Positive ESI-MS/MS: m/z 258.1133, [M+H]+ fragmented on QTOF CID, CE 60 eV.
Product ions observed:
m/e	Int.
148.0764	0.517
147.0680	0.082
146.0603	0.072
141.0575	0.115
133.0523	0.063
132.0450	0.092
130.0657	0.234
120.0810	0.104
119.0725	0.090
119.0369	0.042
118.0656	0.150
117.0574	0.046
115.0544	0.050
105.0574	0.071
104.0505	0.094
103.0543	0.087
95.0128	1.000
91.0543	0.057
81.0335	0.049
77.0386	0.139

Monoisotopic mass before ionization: 257.1052. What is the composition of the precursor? C15H16NO3+. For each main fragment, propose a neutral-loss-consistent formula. 148.0764 C9H10NO+, 130.0657 C9H8N+, 95.0128 C5H3O2+. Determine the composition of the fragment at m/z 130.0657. C9H8N+. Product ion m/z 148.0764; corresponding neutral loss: C6H6O2. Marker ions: 77.0386 = phenyl. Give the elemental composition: C15H15NO3. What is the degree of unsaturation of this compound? 9. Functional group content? amide, methoxy, benzene ring, furan. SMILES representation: COc1ccc2c(c1)CCCN2C(=O)c1ccco1.
